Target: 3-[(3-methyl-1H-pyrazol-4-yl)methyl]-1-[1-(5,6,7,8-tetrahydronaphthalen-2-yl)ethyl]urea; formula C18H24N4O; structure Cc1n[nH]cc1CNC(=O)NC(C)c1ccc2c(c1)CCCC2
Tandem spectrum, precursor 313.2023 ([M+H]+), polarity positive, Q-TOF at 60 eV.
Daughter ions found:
117.070 100 C9H9+
83.061 32 C4H7N2+
91.055 24 C7H7+
115.054 23 C9H7+
131.086 21 C10H11+
159.117 13 C12H15+
95.061 12 C5H7N2+
129.070 9 C10H9+
Collision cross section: 179.9
